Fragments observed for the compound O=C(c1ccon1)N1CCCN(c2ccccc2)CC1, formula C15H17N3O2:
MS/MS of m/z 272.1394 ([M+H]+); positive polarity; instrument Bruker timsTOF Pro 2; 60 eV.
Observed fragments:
77.0387 : 31 [C6H5+]
79.0542 : 9 [C6H7+]
82.0282 : 2 [C4H4NO+]
90.0463 : 3 [C7H6+]
91.0542 : 6 [C7H7+]
93.0577 : 2 [C6H7N+]
95.0242 : 4 [C4H3N2O+]
96.0081 : 100 [C4H2NO2+]
103.0543 : 3 [C8H7+]
104.0495 : 3 [C7H6N+]
105.0697 : 5 [C8H9+]
106.0654 : 33 [C7H8N+]
115.0544 : 9 [C9H7+]
117.0575 : 30 [C8H7N+]
119.0716 : 2 [C8H9N+]
120.0814 : 5 [C8H10N+]
130.0654 : 9 [C9H8N+]
132.0813 : 5 [C9H10N+]
Collision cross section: 157.1
